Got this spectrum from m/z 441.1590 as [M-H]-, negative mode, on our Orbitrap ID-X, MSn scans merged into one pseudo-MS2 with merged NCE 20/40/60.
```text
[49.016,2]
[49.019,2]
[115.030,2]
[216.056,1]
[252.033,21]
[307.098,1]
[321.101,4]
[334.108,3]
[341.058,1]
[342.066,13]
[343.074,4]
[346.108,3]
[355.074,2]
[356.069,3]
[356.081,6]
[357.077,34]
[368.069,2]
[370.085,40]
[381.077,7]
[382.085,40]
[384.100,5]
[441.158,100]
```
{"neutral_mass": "442.1673", "formula": "C25H23ClN6", "precursor_ion": "C25H22ClN6-", "smiles": "N1(c2ccc3nc(-c4ccc5nc(-c6ccc(Cl)cc6)[nH]c5c4)[nH]c3c2)CCN(C)CC1"}
